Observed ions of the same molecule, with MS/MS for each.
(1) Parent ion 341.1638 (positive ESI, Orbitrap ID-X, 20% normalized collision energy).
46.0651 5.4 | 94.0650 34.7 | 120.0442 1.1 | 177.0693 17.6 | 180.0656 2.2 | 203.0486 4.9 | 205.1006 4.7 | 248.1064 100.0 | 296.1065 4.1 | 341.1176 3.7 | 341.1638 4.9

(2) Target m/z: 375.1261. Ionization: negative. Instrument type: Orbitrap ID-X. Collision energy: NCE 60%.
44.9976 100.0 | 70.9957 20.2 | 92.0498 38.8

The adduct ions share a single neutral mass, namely 340.1565 from 341.1638 as [M+H]+; 340.1567 from 375.1261 as [M+Cl]-.
Formula: C15H24N4O3S
Smiles: C1CN(S(=O)(=O)N(C)C)CCC1CNC(=O)Nc1ccccc1
